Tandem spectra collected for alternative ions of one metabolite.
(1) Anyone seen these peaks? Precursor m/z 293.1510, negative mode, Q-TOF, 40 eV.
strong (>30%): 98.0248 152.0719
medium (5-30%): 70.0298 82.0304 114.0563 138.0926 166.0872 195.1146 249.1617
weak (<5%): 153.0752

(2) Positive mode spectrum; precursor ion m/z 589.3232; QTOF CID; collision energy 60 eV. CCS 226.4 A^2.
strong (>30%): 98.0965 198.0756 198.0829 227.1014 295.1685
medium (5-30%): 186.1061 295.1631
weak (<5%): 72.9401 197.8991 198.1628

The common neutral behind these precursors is 294.1583 from 293.1510 as [M-H]-, 294.1580 from 589.3232 as [2M+H]+.
Formula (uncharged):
C15H22N2O4
Product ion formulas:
from the [M-H]- precursor, 166.0872 C9H12NO2-; 152.0719 C8H10NO2-; 114.0563 C5H8NO2-; 98.0248 C4H4NO2-; 82.0304 C4H4NO-
Suggested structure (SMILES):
C1CN(C(=O)C2CC(=O)N(C3CCCC3)C2)CC1C(=O)O
Molecule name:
1-(1-cyclopentyl-5-oxopyrrolidine-3-carbonyl)pyrrolidine-3-carboxylic acid
